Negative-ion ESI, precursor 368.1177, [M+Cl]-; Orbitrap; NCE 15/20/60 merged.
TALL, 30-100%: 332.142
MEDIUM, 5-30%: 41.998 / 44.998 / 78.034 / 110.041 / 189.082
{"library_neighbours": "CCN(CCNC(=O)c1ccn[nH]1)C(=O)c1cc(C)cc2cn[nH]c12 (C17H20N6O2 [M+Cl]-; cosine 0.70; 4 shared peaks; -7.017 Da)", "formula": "C17H20FN3O3", "fragments": "332.142 C17H19FN3O3-, 44.998 CHO2-, 41.998 CNO-", "smiles": "CCc1c(C(=O)NCC(C)CC(=O)O)cnn1-c1ccc(F)cc1"}
